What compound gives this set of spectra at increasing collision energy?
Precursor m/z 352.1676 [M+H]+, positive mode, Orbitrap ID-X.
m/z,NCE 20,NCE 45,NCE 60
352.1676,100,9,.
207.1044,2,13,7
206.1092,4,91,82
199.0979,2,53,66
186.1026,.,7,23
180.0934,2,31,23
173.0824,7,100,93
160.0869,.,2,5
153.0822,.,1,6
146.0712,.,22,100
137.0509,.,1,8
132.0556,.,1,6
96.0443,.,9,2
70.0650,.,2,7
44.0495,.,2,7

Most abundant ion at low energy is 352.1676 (C18H19FN7+); at high energy it is 146.0712 (C8H8N3+).
FORMULA: C18H18FN7
SMILES: Fc1c(C2CC2)ncnc1N1CCN(c2ncnc3cnccc23)CC1
